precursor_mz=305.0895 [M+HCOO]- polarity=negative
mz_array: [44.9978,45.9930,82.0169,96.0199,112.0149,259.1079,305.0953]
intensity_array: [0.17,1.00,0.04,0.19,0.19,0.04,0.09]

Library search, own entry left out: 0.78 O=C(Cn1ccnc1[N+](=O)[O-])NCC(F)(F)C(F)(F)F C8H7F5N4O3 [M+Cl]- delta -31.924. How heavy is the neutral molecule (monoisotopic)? 260.0909. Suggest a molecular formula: C12H12N4O3. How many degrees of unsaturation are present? 9. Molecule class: Allyl-type 1,3-dipolar organic compounds / Organic nitro compounds. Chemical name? Benznidazole. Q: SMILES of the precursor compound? O=C(Cn1ccnc1[N+](=O)[O-])NCc1ccccc1. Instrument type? Orbitrap ID-X, MSn scans merged into one pseudo-MS2. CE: merged NCE 15/20/40/60.
